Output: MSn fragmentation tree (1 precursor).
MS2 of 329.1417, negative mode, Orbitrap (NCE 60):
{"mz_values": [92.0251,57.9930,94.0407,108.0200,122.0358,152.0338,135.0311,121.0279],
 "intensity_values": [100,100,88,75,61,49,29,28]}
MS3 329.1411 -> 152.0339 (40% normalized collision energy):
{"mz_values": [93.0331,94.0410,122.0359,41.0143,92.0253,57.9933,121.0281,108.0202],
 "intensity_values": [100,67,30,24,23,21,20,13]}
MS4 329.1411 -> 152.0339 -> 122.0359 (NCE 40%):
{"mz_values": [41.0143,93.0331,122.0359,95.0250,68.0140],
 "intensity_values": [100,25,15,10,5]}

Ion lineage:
C17H18FN4O2- -(C12H14F)-> C5H4N4O2- -(NO)-> C5H4N3O-
PRECURSOR_TYPE: [M-H]-. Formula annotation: C17H19FN4O2. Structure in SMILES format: O=C(NO)c1cnc(NC2(c3cccc(F)c3)CCCCC2)nc1.
